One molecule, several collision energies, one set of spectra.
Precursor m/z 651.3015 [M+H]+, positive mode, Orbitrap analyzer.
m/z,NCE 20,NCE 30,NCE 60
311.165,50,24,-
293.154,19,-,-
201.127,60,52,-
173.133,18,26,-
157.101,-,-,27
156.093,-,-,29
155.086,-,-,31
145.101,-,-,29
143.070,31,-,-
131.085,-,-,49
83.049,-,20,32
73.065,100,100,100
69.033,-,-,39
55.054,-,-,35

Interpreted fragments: 311.165 C20H23O3+, 201.127 C14H17O+, 173.133 C13H17+, 157.101 C12H13+, 156.093 C12H12+, 155.086 C12H11+, 145.101 C11H13+, 143.070 C7H11O3+. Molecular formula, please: C33H46O13. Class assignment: Organic acids and derivatives > Carboxylic acids and derivatives > Pentacarboxylic acids and derivatives. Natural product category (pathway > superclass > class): Terpenoids / Diterpenoids. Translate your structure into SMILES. O=C(C)OC1CC2C(C)(C3CC4C=COC4O3)C(C)CC(OC(C)=O)C2(COC(C)=O)C2(CO2)C1OC(=O)C(C)(CC)OC(C)=O. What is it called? Clerodendrin b acetate.
